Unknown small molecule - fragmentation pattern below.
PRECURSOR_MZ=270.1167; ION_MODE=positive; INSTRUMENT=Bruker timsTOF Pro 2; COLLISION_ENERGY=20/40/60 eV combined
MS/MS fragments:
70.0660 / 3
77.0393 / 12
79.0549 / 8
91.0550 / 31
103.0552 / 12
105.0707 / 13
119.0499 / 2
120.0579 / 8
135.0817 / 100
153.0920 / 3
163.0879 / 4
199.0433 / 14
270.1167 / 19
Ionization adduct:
[M+H]+
Major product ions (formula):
199.0433 C9H11O3S+; 135.0817 C9H11O+; 105.0707 C8H9+; 103.0552 C8H7+; 91.0550 C7H7+
Peak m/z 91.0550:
C7H7+
Formula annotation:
C13H19NO3S
Ring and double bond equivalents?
5
Functional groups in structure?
methoxy, sulfonamide, benzene ring, pyrrolidine
Write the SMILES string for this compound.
COc1cc(S(=O)(=O)N2CCCC2)c(C)cc1C
